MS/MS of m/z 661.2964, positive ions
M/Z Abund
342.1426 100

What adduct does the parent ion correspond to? [2M+Na]+
If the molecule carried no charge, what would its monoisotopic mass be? 319.1532
Which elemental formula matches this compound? C16H21N3O4
Exercise: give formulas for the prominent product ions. 342.1426 C16H21N3NaO4+
Instrument: Bruker timsTOF Pro 2
Collision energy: 40 eV
Collision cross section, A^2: 240.9
